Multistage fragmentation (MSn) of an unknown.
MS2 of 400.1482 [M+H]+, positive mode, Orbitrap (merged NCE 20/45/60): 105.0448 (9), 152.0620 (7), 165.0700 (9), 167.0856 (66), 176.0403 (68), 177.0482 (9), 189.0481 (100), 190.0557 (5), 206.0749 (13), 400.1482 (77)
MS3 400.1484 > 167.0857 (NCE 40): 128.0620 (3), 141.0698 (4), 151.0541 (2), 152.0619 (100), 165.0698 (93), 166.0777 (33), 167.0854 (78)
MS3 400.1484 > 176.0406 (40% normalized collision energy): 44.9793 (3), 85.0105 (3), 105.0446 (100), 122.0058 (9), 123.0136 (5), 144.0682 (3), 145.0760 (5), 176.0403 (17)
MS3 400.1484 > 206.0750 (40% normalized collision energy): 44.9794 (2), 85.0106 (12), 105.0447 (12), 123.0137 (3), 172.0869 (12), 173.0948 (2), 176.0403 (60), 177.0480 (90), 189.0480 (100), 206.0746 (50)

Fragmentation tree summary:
C24H22N3OS+ -(C11H11N3OS)-> C13H11+
C24H22N3OS+ -(C15H14NO)-> C9H8N2S+
C24H22N3OS+ -(C14H10O)-> C10H12N3S+
1. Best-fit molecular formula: C24H21N3OS
2. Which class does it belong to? Diphenylmethanes
3. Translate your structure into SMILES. O=C(NCCc1csc(-c2ccncc2)n1)C(c1ccccc1)c1ccccc1
